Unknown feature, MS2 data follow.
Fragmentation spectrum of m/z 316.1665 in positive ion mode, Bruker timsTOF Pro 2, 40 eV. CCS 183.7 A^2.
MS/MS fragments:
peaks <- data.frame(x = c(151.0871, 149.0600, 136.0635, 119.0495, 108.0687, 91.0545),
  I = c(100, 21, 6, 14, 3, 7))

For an [M+H]+ ion, the uncharged species has mass 316.1665 - 1.0073 = 315.1592 Da.
34 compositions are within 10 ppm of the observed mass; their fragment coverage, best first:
C14H22FN3O4 -0.7 ppm, 100%
C10H21N9OS +0.8 ppm, 100%
C15H26NO4P -2.3 ppm, 100%
C17H21N3O3 +3.0 ppm, 100%
Fragment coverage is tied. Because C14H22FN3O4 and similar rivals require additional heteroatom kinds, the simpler C17H21N3O3 is chosen (+3.0 ppm; RDBE 9).
Top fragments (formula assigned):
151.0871 C8H11N2O+, loss of C9H11NO2
149.0600 C9H9O2+, loss of C8H13N3O
136.0635 C7H8N2O+, loss of C10H14NO2
119.0495 C8H7O+, loss of C9H15N3O2
91.0545 C7H7+, loss of C10H15N3O3; benzyl/tropylium
Bond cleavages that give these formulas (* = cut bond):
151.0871 *C(=O)c1cc(C(C)C)n(C)n1
149.0600 *Cc1cccc(C(=O)OC)c1
119.0495 *Cc1cccc(C(*)=O)c1
91.0545 *Cc1cccc(*)c1
ID: c1(C(C)C)cc(C(=O)NCc2cccc(C(=O)OC)c2)nn1C  FORMULA: C17H21N3O3
